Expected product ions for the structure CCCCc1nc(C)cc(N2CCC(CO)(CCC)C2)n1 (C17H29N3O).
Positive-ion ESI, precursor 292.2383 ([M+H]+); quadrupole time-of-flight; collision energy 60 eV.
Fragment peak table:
108.069,10
148.088,16
178.134,32
189.127,19
190.133,14
218.166,13
232.181,100
CCS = 180.3
